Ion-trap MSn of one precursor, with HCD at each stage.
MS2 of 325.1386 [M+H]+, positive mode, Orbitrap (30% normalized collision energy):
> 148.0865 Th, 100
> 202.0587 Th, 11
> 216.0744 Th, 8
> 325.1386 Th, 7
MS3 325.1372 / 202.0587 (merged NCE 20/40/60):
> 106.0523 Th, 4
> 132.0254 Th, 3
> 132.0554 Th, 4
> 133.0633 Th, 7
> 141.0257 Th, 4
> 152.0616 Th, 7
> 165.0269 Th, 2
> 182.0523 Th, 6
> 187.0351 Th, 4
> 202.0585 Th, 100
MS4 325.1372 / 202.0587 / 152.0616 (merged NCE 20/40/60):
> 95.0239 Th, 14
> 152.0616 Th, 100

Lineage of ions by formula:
C14H16F3N6+, minus C6H9N3 gives C8H7F3N3+, minus CF2 gives C7H7FN3+
Q: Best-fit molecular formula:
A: C14H15F3N6
Q: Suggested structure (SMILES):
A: Cc1ccc(N2CC(N(C)c3nccc(C(F)(F)F)n3)C2)nn1
